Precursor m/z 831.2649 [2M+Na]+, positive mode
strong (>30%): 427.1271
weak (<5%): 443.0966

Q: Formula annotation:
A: C23H20N2O5
Q: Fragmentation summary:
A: 427.1271 C23H20N2NaO5+
Q: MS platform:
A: Bruker timsTOF Pro 2
Q: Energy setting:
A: 20 eV
Q: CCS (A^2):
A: 270.2
